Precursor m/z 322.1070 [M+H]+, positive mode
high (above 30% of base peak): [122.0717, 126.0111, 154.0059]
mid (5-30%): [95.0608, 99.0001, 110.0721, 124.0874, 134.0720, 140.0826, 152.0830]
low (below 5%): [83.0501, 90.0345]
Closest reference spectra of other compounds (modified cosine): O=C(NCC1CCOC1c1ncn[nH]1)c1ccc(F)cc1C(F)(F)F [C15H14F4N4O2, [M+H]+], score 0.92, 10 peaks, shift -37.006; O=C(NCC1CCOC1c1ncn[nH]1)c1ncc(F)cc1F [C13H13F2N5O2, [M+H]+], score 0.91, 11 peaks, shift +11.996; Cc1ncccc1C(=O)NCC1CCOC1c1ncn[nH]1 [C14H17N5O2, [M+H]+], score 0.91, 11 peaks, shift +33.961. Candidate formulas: C14H16ClN5O2 (+1.5 ppm), C20H16FNS (+3.0 ppm), C12H20NO7P (+6.2 ppm), C7H12F5N7O2 (+7.7 ppm), C10H20N5O3PS (-8.5 ppm); 63 CHNOPSFCl formulas within 10 ppm. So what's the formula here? C14H16ClN5O2. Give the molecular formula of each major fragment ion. 154.0059 C7H5ClNO+; 140.0826 C6H10N3O+; 134.0720 C7H8N3+; 126.0111 C6H5ClN+; 122.0717 C6H8N3+. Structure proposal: Cc1c(Cl)cncc1C(=O)NCC1CCOC1c1ncn[nH]1. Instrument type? Bruker timsTOF Pro 2. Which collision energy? 40 eV. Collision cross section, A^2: 173.9.
